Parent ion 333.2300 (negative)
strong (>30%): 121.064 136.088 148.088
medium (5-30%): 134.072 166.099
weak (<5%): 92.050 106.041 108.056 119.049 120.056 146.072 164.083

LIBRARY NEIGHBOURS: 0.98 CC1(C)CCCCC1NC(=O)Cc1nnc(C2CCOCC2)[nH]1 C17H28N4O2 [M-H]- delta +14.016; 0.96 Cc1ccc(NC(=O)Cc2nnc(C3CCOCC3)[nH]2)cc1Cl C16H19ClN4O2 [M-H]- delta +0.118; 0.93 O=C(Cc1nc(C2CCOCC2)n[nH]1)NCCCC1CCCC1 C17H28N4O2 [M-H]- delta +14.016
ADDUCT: [M-H]-
NEUTRAL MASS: 334.2369
FORMULA: C18H30N4O2
SMILES: C1CC(c2nnc(CC(=O)NC3CCCCC3CCC)[nH]2)CCO1
NAME: 2-[5-(oxan-4-yl)-4H-1,2,4-triazol-3-yl]-N-(2-propylcyclohexyl)acetamide
INSTRUMENT: Bruker timsTOF Pro 2
COLLISION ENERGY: 60 eV
CCS: 189.1
